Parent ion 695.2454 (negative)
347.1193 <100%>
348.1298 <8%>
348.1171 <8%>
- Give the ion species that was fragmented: [2M-H]-
- Deduce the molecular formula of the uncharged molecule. C16H20N4O3S
- Which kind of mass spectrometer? Bruker timsTOF Pro 2
- CE: 20 eV
- CCS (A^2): 257.5
